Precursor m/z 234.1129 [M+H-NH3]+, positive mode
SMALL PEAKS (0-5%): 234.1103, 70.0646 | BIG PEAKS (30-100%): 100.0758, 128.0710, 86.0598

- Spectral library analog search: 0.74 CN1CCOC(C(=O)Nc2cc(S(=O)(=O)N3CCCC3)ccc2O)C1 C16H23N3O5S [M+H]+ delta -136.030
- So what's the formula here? C13H18N2O3
- Which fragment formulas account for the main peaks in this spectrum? 128.0710 C6H10NO2+, 100.0758 C5H10NO+, 86.0598 C4H8NO+
- Which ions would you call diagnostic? 100.0758 = methylene-morpholinium
- Give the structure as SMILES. NCc1ccc(OCC(=O)N2CCOCC2)cc1
- Which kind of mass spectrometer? Bruker timsTOF Pro 2
- Which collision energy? 20 eV
- Collision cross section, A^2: 150.6
